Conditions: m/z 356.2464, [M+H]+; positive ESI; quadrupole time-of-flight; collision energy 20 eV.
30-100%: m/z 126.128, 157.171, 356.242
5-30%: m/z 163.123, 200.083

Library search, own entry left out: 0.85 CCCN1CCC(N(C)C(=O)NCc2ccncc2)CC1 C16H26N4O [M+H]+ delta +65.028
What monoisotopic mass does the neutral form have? 355.2372
Write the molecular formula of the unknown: C20H29N5O
Which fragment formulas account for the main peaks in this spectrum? 200.083 C11H10N3O+; 163.123 C10H15N2+; 157.171 C9H21N2+; 126.128 C8H16N+
Identify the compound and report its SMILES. CCN1CCC(N(C)C(=O)NCc2ccccc2-n2ccnc2)C(C)C1
Annotated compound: 3-(1-ethyl-3-methylpiperidin-4-yl)-1-{[2-(1H-imidazol-1-yl)phenyl]methyl}-3-methylurea
